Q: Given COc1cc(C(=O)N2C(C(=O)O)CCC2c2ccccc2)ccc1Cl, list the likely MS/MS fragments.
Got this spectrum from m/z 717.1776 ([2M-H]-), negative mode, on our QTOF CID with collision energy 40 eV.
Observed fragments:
minor (≤ 5 %): m/z 141.011 [C7H6ClO-]; 286.064 [C16H13ClNO2-]; 296.085 [C18H15ClNO-]
major (> 30 %): m/z 358.084 [C19H17ClNO4-]
CCS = 259.9
